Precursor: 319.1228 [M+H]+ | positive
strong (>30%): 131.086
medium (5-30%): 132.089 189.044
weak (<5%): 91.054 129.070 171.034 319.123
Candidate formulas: C15H18N4O2S (+1.5 ppm), C14H20ClF5 (-5.8 ppm), C11H18N4O7 (-6.4 ppm), C12H24F2O3S2 (+6.4 ppm); 60 CHNOPSFCl formulas within 10 ppm. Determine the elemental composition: C15H18N4O2S. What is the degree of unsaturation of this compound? 9. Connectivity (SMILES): CS(=O)c1nncn1CC(=O)NC(c1ccccc1)C1CC1. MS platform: Bruker timsTOF Pro 2. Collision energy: 20 eV. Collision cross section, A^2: 171.6.
